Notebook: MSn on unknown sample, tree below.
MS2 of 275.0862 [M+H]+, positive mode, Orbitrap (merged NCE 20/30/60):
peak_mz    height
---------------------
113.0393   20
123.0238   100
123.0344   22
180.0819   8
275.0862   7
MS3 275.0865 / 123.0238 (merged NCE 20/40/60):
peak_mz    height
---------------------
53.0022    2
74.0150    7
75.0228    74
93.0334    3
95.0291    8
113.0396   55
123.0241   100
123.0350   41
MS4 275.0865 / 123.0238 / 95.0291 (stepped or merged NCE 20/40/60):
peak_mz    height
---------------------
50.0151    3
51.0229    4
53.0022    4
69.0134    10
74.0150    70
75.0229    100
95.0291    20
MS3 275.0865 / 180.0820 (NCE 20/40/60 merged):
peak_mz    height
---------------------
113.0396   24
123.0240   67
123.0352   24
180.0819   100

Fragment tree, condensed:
C11H16FN2O3S+, minus C4H12N2O2S gives C7H4FO+, minus CO gives C6H4F+
C11H16FN2O3S+, minus CH5NO2S gives C10H11FNO+
- What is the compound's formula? C11H15FN2O3S
- Propose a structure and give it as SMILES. CN(CCNS(C)(=O)=O)C(=O)c1ccc(F)cc1
